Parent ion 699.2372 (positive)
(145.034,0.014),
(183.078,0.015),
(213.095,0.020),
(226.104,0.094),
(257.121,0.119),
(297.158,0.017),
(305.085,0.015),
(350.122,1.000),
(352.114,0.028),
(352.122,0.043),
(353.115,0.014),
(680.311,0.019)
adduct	[2M+H]+
neutral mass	349.1148
formula	C18H20FNO3S
fragments	350.122 C18H21FNO3S+
groups	sulfone; aniline nitrogen; benzene ring; morpholine; aryl fluoride
smiles	CCS(=O)(=O)c1ccc(N2CCOC(c3cccc(F)c3)C2)cc1
instrument	Bruker timsTOF Pro 2
collision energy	stepped 20/40/60 eV
ccs	252.0
